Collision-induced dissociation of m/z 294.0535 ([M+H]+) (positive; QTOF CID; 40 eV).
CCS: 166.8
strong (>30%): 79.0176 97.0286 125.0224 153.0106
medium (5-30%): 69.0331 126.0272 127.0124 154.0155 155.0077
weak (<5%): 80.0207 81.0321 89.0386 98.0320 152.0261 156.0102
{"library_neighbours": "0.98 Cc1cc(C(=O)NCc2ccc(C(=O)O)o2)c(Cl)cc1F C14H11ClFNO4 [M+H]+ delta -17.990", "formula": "C14H12ClNO4", "groups": "carboxylic acid, amide, benzene ring, furan, aryl chloride", "smiles": "c1cc(CNC(=O)c2ccc(Cl)cc2C)oc1C(=O)O"}
